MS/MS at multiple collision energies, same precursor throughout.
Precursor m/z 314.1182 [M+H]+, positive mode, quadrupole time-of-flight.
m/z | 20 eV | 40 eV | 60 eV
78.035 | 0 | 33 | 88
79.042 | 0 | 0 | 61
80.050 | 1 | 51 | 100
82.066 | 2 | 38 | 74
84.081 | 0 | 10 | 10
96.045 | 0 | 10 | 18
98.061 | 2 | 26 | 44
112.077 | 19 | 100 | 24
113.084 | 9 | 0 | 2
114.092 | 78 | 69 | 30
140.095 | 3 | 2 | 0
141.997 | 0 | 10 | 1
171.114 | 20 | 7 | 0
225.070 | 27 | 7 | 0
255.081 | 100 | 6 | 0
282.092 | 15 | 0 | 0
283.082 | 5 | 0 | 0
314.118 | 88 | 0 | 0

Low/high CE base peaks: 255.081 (C11H15N2O3S+) / 80.050 (C5H6N+).
What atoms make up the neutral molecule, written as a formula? C13H19N3O4S
What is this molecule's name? 2-(methoxymethyl)-N-methyl-1-(pyridine-3-sulfonyl)pyrrolidine-2-carboxamide
Tentative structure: CNC(=O)C1(COC)CCCN1S(=O)(=O)c1cccnc1
